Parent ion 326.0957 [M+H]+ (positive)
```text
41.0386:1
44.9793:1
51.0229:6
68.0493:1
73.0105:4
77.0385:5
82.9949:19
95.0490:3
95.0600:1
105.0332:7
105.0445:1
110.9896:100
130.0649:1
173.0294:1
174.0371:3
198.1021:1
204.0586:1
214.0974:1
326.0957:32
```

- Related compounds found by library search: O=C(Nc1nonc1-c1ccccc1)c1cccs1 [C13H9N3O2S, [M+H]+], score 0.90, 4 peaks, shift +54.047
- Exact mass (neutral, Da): 325.0885
- Candidate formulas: C17H15N3O2S (-0.2 ppm), C17H12F5N (-1.7 ppm), C12H15F4N3OS (+3.8 ppm); 31 CHNOPSFCl formulas within 5 ppm
- Best-fit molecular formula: C17H15N3O2S
- Resolved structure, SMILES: C1(c2noc(-c3ccccc3)n2)CCN(C(=O)c2ccsc2)C1
- Which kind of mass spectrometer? Orbitrap ID-X, MSn scans merged into one pseudo-MS2
- CE: NCE 20/30/40/60 merged
